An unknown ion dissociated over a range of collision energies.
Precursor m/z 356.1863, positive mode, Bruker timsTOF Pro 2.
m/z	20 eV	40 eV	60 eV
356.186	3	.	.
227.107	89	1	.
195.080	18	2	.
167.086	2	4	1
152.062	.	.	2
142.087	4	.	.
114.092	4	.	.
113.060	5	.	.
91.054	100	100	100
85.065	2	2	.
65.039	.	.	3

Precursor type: [M+H]+
Major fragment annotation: 227.107 C15H15O2+; 195.080 C14H11O+; 91.054 C7H7+
Best-fit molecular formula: C21H25NO4
What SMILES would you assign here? COc1cc(CNC(=O)C2CCOCC2)ccc1OCc1ccccc1
